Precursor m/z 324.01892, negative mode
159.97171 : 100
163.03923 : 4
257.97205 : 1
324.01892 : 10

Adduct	[M-H]-
Neutral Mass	325.0272
Formula	C15H13Cl2NO3
Smiles	C(=O)(O)C1C2C=CC(C2)C1C(=O)Nc1cc(Cl)ccc1Cl
Name	3-[(2,5-dichloroanilino)carbonyl]bicyclo[2.2.1]hept-5-ene-2-carboxylic acid
Instrument	Orbitrap ID-X
Collision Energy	NCE 15
